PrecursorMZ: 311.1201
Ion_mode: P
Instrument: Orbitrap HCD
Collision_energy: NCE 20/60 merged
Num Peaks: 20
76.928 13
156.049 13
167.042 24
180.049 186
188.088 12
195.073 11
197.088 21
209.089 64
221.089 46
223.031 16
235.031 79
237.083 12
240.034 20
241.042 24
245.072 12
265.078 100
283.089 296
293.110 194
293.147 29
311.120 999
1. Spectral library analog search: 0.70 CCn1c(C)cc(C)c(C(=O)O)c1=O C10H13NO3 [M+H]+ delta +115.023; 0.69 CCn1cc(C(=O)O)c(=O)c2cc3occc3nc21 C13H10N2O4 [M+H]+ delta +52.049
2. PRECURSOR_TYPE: [M+H]+
3. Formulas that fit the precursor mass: C15H16F2N2O3 (-0.2 ppm), C12H21Cl2FN4 (+0.3 ppm), C7H18ClF3N6O2 (-1.2 ppm), C18H18N2OS (-3.7 ppm); 26 CHNOPSFCl formulas within 5 ppm
4. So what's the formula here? C15H16F2N2O3
5. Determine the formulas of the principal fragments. 293.110 C15H15F2N2O2+, 283.089 C13H13F2N2O3+, 265.078 C13H11F2N2O2+, 235.031 C11H5F2N2O2+, 221.089 C12H11F2N2+, 209.089 C11H11F2N2+
6. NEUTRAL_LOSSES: H2O (water) to 293.110; C2H4 (ethylene) to 283.089
7. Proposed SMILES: CCCNc1c(F)cc2c(=O)c(C(=O)O)cn(CC)c2c1F
